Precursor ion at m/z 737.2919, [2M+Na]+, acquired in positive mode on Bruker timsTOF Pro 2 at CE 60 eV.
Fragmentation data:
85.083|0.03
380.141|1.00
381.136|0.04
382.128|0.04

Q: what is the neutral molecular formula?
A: C19H23N3O2S
Q: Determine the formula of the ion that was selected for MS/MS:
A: C38H46N6NaO4S2+
